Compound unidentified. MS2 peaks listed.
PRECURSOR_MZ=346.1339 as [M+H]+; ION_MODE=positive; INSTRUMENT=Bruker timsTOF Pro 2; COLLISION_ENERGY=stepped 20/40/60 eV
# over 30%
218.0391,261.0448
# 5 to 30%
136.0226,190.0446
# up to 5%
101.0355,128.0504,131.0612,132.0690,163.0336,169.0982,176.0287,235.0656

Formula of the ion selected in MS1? C16H20N5O2S+. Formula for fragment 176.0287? C8H6N3S+. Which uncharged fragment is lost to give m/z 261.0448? C5H11N. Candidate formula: C16H19N5O2S. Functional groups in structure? amide, urea, thioether, benzene ring. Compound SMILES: O=C(CSc1nncn1-c1ccccc1)NC(=O)NC1CCCC1.
